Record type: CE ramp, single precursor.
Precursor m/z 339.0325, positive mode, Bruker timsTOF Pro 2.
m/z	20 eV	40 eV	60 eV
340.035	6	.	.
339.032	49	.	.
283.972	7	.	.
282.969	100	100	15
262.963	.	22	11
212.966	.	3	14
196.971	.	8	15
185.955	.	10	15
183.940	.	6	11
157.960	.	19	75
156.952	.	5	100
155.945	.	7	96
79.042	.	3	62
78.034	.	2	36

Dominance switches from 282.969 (C8H7BrF3N2O+) to 156.952 (C5H4BrN+) across the collision energy range.
ADDUCT	[M+H]+
FRAGMENTS	282.969 C8H7BrF3N2O+; 262.963 C8H6BrF2N2O+; 212.966 C7H6BrN2O+; 196.971 C7H6BrN2+; 185.955 C6H5BrNO+; 183.940 C6H3BrNO+; 157.960 C5H5BrN+; 156.952 C5H4BrN+
FORMULA	C12H14BrF3N2O
SMILES	c1c(Br)cncc1C(=O)N(CC(F)(F)F)C(C)(C)C
